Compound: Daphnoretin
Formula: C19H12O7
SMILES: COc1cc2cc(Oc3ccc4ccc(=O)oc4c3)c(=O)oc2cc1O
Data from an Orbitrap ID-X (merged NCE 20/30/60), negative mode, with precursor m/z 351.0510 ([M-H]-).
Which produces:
Peak m/z	I(rel)	assignment
119.014	2
135.009	9
149.061	2	C9H9O2-
161.024	3	C9H5O3-
163.004	100	C8H3O4-
190.998	25	C9H3O5-
206.021	4	C10H6O5-
308.031	3	C17H8O6-
336.026	69	C18H8O7-
351.049	81	C19H11O7-
